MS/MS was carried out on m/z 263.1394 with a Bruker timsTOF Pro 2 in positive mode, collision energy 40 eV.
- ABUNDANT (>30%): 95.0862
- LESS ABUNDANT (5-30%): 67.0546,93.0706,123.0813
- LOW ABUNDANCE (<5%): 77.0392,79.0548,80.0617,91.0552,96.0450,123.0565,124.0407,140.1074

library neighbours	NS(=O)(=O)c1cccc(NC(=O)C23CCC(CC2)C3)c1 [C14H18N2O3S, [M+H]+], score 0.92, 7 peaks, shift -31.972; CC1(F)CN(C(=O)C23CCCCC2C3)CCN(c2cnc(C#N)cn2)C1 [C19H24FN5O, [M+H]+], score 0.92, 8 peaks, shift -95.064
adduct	[M+H-CH3OH]+
candidate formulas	C15H28ClFS (-0.3 ppm), C15H22N2O4 (+1.3 ppm), C16H18N6 (-3.3 ppm), C15H25ClF2O (+7.3 ppm), C15H22F4O (-8.0 ppm); 21 CHNOPSFCl formulas within 10 ppm
formula	C15H22N2O4
fragments	123.0813 C8H11O+, 95.0862 C7H11+, 67.0546 C5H7+
groups	ester, amide, methoxy
smiles	COC(=O)C1CCCCCC1NC(=O)Cc1cc(C)on1
